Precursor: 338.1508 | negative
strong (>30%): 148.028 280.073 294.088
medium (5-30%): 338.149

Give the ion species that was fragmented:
[M-H]-
Formula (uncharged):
C19H21N3O3
Main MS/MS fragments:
294.088 C16H12N3O3-; 280.073 C15H10N3O3-; 148.028 C7H4N2O2-
Which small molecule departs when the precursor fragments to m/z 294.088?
C3H8
Proposed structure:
CCN(c1ccc(C(=O)Nc2ccc3oc(=O)[nH]c3c2)cc1)C(C)C
Proposed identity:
4-[ethyl(propan-2-yl)amino]-N-(2-oxo-2,3-dihydro-1,3-benzoxazol-5-yl)benzamide
MS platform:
Bruker timsTOF Pro 2
Which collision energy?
40 eV
CCS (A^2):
190.0
